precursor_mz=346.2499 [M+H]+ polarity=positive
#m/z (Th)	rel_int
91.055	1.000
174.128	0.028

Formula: C20H31N3O2
Rdbe: 7
Smiles: CN(CC(=O)NC1CCOCC1)C1CCCN(Cc2ccccc2)C1
Instrument: Bruker timsTOF Pro 2
Collision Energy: 60 eV
Ccs: 191.8
